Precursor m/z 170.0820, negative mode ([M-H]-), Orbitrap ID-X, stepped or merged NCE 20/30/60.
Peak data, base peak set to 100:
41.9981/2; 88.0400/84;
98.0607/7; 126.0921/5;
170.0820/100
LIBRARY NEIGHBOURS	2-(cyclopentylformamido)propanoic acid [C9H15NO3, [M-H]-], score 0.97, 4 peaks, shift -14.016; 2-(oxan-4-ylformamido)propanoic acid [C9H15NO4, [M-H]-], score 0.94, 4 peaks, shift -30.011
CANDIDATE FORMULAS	C8H13NO3 (-1.6 ppm)
FORMULA	C8H13NO3
PRECURSOR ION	C8H12NO3-
FRAGMENTS	126.0921 C7H12NO-, 98.0607 C5H8NO-, 88.0400 C3H6NO2-
NEUTRAL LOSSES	CO2 (carbon dioxide) to 126.0921
RDBE	3
SMILES	CC(NC(=O)C1CCC1)C(=O)O
